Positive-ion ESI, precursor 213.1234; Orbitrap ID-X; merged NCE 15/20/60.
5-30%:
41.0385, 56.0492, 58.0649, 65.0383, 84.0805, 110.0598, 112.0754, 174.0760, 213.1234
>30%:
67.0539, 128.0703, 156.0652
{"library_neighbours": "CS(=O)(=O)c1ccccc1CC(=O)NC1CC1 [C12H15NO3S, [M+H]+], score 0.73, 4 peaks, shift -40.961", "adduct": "[M+H]+", "candidate_formulas": "C10H16N2O3 (+0.1 ppm), C8H18F2N2S (+1.2 ppm), C5H17ClN6O (+4.2 ppm)", "formula": "C10H16N2O3", "smiles": "O=C(O)C1CCN(C(=O)NC2CC2)CC1"}
